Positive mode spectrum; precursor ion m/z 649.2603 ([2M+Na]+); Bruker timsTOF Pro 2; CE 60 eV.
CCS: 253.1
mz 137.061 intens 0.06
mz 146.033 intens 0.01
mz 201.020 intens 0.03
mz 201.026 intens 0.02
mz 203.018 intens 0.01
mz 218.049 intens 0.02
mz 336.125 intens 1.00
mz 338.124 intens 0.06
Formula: C15H23NO4S
Rdbe: 5
Smiles: COc1ccc(OC)c(S(=O)(=O)N2C(C)CCCC2C)c1
Name: 1-(2,5-dimethoxybenzenesulfonyl)-2,6-dimethylpiperidine
